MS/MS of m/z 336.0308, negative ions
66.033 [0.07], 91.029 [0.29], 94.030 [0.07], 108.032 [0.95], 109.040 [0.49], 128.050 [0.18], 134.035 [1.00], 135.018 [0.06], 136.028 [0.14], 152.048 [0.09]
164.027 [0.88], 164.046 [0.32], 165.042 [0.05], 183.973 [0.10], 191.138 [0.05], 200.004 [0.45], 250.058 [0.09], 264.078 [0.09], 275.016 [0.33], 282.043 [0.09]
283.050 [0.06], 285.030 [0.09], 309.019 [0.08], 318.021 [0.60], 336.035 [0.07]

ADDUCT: [M-H]-
NEUTRAL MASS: 337.0385
FORMULA: C15H13Cl2N3O2
FRAGMENTS: 318.021 C15H10Cl2N3O-; 200.004 C9H8Cl2N-; 164.027 C9H7ClN-; 134.035 C6H4N3O-; 109.040 C5H5N2O-
NEUTRAL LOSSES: H2O (water) to 318.021
SMILES: C(N)(=O)c1c[nH]c(C(=O)N2CCc3cc(Cl)cc(Cl)c3C2)c1
INSTRUMENT: Bruker timsTOF Pro 2
COLLISION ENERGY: 40 eV
CCS: 179.5
